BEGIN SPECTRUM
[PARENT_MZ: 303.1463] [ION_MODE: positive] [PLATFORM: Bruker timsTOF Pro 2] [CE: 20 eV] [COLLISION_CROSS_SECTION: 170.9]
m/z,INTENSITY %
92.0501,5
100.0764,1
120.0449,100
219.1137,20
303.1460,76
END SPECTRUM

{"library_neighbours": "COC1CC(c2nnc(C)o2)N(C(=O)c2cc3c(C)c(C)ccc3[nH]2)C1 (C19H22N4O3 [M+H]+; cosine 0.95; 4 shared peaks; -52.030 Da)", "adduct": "[M+H]+", "formula": "C15H18N4O3", "fragments": "219.1137 C12H15N2O2+, 120.0449 C7H6NO+, 92.0501 C6H6N+", "smiles": "COC1CC(c2nc(C)no2)N(C(=O)c2ccc(C)nc2)C1", "name": "5-[(2R,4S)-4-methoxy-2-(3-methyl-1,2,4-oxadiazol-5-yl)pyrrolidine-1-carbonyl]-2-methylpyridine"}
